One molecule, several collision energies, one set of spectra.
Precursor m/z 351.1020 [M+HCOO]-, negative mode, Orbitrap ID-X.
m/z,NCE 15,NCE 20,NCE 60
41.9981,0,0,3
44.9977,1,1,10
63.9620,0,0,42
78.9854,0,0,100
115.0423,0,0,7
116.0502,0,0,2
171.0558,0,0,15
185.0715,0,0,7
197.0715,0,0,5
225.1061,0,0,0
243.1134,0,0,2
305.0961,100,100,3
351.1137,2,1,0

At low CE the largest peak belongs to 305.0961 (C15H17N2O3S-); by high CE, 78.9854 (CH3O2S-) is largest.
Q: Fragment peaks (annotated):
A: 305.0961 C15H17N2O3S-; 171.0558 C10H7N2O-; 78.9854 CH3O2S-; 63.9620 O2S-
Q: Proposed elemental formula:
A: C15H18N2O3S
Q: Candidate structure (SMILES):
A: CS(=O)(=O)C1CCCN(C(=O)c2ccc3cc[nH]c3c2)C1
